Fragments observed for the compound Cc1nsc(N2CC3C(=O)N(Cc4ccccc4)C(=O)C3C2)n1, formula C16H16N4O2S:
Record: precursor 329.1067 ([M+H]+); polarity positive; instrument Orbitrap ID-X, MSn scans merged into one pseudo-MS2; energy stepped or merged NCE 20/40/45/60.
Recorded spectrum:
41.039 29 C3H5+
44.979 65
51.023 50 C4H3+
63.023 52 C5H3+
65.038 454 C5H5+
77.038 21 C6H5+
79.054 29 C6H7+
91.054 999 C7H7+
123.026 97
210.033 52 C8H8N3O2S+
329.106 736 C16H17N4O2S+
